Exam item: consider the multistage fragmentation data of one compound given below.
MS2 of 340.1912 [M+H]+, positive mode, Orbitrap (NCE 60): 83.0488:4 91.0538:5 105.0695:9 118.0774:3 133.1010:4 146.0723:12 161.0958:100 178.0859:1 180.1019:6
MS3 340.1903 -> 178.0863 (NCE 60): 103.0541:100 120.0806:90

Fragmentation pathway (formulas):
C21H26NO3+ -(C11H14O)-> C10H12NO2+
1. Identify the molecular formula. C21H25NO3
2. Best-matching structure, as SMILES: c1c(CCC)c(NC(=O)c2ccc(C(C)(C)C)cc2)cc2c1OCO2
